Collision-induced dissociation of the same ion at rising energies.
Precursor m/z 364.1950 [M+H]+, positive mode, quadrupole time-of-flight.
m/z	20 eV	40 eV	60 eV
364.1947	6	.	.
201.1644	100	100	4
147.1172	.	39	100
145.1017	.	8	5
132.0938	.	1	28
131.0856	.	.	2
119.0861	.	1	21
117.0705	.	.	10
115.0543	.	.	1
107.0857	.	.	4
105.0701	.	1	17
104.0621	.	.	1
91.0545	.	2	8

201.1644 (C15H21+) rules the low-energy spectrum, and 147.1172 (C11H15+) rules the high-energy one.
FORMULA: C20H29NO3S
SMILES: CC(C)(C)c1ccc(C2(C(=O)NC3CCS(=O)(=O)C3)CCCC2)cc1
